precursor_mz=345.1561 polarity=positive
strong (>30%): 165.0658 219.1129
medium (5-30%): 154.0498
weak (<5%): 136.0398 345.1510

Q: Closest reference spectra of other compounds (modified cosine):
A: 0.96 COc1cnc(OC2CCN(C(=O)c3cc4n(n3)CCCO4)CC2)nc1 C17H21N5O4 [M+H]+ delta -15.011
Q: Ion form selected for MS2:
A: [M+H]+
Q: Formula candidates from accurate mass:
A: C14H29FO4S2 (-0.9 ppm), C17H20N4O4 (+1.1 ppm), C15H22F2N4OS (+1.7 ppm), C14H21FN4O5 (-2.3 ppm), C14H27ClF2N2OS (-3.6 ppm); 31 CHNOPSFCl formulas within 5 ppm
Q: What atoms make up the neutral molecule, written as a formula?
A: C17H20N4O4
Q: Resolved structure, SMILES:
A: C1C(Oc2nccnc2OC)CCCN1C(=O)c1cccn(C)c1=O
Q: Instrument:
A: Orbitrap ID-X
Q: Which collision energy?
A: 20% (normalized)
